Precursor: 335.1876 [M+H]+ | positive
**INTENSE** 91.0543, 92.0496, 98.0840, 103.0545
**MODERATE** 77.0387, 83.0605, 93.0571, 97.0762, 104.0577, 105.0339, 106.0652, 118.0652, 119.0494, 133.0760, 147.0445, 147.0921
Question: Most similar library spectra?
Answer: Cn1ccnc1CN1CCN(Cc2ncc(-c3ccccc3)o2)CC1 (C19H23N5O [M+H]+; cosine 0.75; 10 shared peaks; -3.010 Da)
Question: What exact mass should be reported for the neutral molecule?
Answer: 334.1794
Question: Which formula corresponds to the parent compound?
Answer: C20H22N4O
Question: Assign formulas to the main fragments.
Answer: 118.0652 C8H8N+; 98.0840 C5H10N2+; 97.0762 C5H9N2+; 92.0496 C6H6N+; 83.0605 C4H7N2+
Question: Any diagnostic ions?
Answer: 77.0387 = phenyl
Question: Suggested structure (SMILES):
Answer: c1ccc(-c2cnc(CN3CCN(Cc4ccccn4)CC3)o2)cc1
Question: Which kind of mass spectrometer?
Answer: Bruker timsTOF Pro 2
Question: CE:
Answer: 60 eV
Question: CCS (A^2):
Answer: 187.4
